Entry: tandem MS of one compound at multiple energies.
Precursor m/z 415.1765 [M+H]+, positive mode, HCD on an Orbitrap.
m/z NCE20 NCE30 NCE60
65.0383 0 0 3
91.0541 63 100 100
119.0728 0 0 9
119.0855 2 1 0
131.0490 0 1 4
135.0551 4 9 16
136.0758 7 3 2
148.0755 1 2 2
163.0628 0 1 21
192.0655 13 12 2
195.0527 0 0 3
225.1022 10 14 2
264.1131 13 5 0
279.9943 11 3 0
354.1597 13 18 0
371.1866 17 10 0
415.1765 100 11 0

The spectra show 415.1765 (C24H23N4O3+) as the strongest signal at low energy, with 91.0541 (C7H7+) taking its place at high energy.
- Assigned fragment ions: 371.1866 C23H23N4O+, 264.1131 C16H14N3O+, 192.0655 C10H10NO3+, 163.0628 C9H9NO2+, 91.0541 C7H7+
- Suggest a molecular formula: C24H22N4O3
- Structural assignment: C(=O)(NC(C)c1ccc(C(=O)Nc2ccnc3[nH]ccc23)cc1)OCc1ccccc1
